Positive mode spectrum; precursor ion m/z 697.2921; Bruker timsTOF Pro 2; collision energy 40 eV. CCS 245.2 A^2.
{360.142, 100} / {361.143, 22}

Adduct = [2M+Na]+
Formula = C16H18F3N5
Fragments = 360.142 C16H18F3N5Na+
